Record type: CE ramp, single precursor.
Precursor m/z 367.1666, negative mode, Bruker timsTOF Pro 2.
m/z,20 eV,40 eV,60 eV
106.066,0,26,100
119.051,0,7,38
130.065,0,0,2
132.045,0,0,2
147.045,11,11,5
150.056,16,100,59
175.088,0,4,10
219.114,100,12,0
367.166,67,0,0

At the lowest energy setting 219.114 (C12H15N2O2-) is the base peak; at the highest, 106.066 (C7H8N-) is.
adduct: [M-H]-
fragments: 219.114 C12H15N2O2-, 147.045 C9H7O2-, 119.051 C8H7O-, 106.066 C7H8N-
formula: C21H24N2O4
smiles: C(Cc1ccccc1O)C(=O)Nc1cccc(C(=O)N2CCOCC2)c1C
